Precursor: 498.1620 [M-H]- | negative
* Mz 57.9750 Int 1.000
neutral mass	499.1690
candidate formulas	C24H26FN5O4S (+0.6 ppm), C20H35Cl2F4NO2S (-1.8 ppm), C17H30ClF4N3O7 (-3.1 ppm); 177 CHNOPSFCl formulas within 5 ppm
formula	C24H26FN5O4S
smiles	O=C(NCCCN1CCOCC1)c1ccc(OCc2nnc(C(=O)Nc3ccccc3F)s2)cc1
name	N-(2-FLUOROPHENYL)-5-[(4-{[3-(MORPHOLIN-4-YL)PROPYL]CARBAMOYL}PHENOXY)METHYL]-1,3,4-THIADIAZOLE-2-CARBOXAMIDE
instrument	Orbitrap ID-X
collision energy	NCE 60
